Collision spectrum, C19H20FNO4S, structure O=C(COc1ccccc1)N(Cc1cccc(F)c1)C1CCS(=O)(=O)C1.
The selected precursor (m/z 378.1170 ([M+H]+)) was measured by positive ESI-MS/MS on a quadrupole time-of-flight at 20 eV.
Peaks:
intense (30-100%): 109.0453 [C7H6F+] 148.0431 [C5H10NO2S+] 215.0869 256.0810 [C12H15FNO2S+]
moderate (5-30%): 107.0495 [C7H7O+] 136.0431 [C4H10NO2S+] 360.1061 [C19H19FNO3S+] 378.1175 [C19H21FNO4S+]
faint (0-5%): 197.0769 244.0826 [C11H15FNO2S+] 282.0821 [C13H16NO4S+]
